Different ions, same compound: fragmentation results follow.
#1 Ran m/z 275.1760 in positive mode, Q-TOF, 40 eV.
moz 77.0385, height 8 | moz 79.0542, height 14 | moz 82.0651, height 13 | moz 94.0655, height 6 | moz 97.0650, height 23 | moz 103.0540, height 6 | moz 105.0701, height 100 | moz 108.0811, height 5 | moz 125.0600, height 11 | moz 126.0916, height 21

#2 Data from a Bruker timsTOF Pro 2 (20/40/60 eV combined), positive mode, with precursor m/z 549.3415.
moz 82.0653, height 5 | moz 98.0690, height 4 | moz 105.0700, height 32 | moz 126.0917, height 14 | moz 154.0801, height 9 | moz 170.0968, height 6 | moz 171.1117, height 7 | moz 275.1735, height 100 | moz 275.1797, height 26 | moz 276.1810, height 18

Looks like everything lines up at 274.1687 from 275.1760 as [M+H]+, 274.1671 from 549.3415 as [2M+H]+ neutral.
Formula: C16H22N2O2
Fragments: from the [M+H]+ precursor, 126.0916 C7H12NO+, 105.0701 C8H9+, 97.0650 C6H9O+, 82.0651 C5H8N+, 79.0542 C6H7+
Smiles: Cc1ccc(CNC(=O)C23CNCC2CCOC3)cc1
